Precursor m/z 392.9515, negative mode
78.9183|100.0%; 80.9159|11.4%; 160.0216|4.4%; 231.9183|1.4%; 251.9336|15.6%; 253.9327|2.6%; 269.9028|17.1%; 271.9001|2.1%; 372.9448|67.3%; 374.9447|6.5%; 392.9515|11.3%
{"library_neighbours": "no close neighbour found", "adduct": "[M-H]-", "neutral_mass": "393.9587", "formula": "C16H9BrF2N2OS", "fragments": "372.9448 C16H7BrFN2OS-, 160.0216 C9H6NS-, 78.9183 Br-", "rdbe": "12", "groups": "amide, benzene ring, thiazole, aryl fluoride, aryl bromide", "smiles": "O=C(Nc1c(F)cc(Br)cc1F)c1cnc(-c2ccccc2)s1", "instrument": "Bruker timsTOF Pro 2", "collision_energy": "20/40/60 eV combined", "ccs": "192.4"}
